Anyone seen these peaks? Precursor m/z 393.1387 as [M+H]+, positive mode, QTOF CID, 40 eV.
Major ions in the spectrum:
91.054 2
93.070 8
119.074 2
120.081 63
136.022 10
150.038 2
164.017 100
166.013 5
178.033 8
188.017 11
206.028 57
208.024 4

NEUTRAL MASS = 392.1307
FORMULA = C21H20N4O2S
RDBE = 14
GROUPS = amide, lactam, thioether, benzene ring, imidazole
SMILES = O=C(CC1Sc2ccccc2NC1=O)NCc1ccc(Cn2ccnc2)cc1
